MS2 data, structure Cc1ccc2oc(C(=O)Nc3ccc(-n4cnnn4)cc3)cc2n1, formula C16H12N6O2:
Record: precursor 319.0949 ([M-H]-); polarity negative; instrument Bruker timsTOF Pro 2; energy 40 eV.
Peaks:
BEGIN PEAKS
m/z = 115.030, abundance = 3, ion = C7H3N2-
m/z = 130.041, abundance = 6, ion = C7H4N3-
m/z = 131.025, abundance = 14, ion = C7H3N2O-
m/z = 131.049, abundance = 16
m/z = 132.046, abundance = 72, ion = C8H6NO-
m/z = 158.036, abundance = 100
m/z = 291.089, abundance = 2
END PEAKS
CCS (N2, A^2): 180.7
